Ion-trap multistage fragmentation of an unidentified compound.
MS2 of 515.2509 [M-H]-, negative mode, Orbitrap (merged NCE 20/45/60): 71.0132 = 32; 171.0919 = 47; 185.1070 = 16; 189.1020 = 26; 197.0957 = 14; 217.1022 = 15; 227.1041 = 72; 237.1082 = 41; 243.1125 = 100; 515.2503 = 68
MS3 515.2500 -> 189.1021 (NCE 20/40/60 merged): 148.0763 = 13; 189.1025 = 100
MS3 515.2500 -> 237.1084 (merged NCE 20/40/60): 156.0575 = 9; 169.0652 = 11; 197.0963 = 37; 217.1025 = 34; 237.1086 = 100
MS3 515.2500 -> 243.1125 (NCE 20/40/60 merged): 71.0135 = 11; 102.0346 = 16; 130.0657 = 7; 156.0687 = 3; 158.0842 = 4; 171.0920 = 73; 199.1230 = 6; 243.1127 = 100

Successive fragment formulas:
C29H34F3N2O3- -(C18H21F3O2)-> C11H13N2O-
Predicted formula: C29H35F3N2O3. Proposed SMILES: CCc1cc(C(C)=NOCc2ccc(C3CCCCC3)c(C(F)(F)F)c2)ccc1CN1CC(C(=O)O)C1. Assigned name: Siponimod.
